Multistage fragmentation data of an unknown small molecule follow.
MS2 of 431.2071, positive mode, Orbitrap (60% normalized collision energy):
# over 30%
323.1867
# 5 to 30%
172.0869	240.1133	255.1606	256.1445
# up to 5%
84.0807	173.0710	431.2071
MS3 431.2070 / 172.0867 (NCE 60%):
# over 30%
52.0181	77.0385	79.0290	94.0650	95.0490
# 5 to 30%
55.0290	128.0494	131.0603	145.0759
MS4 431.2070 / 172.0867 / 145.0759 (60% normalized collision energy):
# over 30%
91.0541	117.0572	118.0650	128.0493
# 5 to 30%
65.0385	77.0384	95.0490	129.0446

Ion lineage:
C25H27N4O3+, minus C15H17NO3 gives C10H10N3+, minus CHN gives C9H9N2+
Question: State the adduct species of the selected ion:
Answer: [M+H]+
Question: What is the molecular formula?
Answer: C25H26N4O3
Question: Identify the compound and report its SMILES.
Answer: CC1Oc2ccccc2OC1C(=O)Nc1ccc(-c2ccc(N3CCCCC3)nn2)cc1
